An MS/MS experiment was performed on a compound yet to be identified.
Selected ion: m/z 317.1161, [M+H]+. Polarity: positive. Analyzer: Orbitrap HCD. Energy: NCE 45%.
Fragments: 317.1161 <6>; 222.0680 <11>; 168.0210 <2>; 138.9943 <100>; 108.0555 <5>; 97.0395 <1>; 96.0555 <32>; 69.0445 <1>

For [M+H]+ the neutral molecule weighs 317.1161 - 1.0073 = 316.1088.
Of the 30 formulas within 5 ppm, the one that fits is C16H17ClN4O (-0.8 ppm, RDBE 10).
Subformula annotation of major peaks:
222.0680 C12H13ClNO+, loss of C4H5N3
138.9943 C7H4ClO+, loss of C9H14N4
108.0555 C5H6N3+, loss of C11H12ClNO
96.0555 C4H6N3+, loss of C12H12ClNO
Parts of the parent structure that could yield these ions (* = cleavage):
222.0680 *C1CCN(C(=O)c2ccccc2Cl)CC1
138.9943 *C(=O)c1ccccc1Cl
108.0555 *C(*)Nc1ccncn1
96.0555 *Nc1ccncn1
The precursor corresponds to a C16H17ClN4O species with structure c1cc(NC2CCN(C(=O)c3ccccc3Cl)CC2)ncn1.
